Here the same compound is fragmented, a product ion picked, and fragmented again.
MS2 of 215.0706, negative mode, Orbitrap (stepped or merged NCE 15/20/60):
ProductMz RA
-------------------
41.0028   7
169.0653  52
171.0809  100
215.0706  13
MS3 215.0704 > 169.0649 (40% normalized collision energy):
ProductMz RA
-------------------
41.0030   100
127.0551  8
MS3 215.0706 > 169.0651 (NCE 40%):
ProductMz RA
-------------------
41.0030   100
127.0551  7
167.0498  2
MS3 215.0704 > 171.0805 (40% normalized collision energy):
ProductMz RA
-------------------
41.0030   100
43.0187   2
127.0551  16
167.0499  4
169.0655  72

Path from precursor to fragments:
C13H11O3- -(CH2O2)-> C12H9O-
C13H11O3- -(CH2O2)-> C12H9O-
C13H11O3- -(CO2)-> C12H11O-
Q: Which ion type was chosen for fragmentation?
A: [M-H]-
Q: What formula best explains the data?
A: C13H12O3
Q: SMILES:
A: c1ccc2c(C(C)(O)C(=O)O)cccc2c1
Q: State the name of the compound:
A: 2-hydroxy-2-(naphthalen-1-yl)propanoic acid
